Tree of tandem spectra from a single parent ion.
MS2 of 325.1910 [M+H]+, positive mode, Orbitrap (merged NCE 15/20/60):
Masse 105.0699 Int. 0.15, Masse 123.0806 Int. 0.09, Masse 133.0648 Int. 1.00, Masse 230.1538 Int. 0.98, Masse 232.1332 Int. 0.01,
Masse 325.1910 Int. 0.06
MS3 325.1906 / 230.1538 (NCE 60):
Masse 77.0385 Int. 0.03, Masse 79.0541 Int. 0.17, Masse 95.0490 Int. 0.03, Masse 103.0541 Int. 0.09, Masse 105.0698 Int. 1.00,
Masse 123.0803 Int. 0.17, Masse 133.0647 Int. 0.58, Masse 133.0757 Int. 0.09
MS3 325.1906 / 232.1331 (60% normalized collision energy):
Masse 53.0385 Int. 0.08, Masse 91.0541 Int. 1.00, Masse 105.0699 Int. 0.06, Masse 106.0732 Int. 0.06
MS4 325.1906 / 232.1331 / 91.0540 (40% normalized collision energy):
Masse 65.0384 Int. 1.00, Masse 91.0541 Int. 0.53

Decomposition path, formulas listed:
C20H25N2O2+, minus C5H5NO gives C15H20NO+
C20H25N2O2+, minus C6H7N gives C14H18NO2+, minus C7H11NO2 gives C7H7+
{"formula": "C20H24N2O2", "smiles": "Cc1ccc(C)c(C(=O)N2CCCC(COc3ccncc3)C2)c1"}
